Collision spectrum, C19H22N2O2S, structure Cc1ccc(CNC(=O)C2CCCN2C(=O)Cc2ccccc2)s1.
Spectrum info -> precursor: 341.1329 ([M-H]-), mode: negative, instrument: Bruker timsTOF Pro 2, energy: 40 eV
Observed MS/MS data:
M 5 to 30%: [109.0126, 117.0359, 125.0707, 189.1035, 190.1053]
S over 30%: [97.0117, 223.0895]
Collision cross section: 186.5
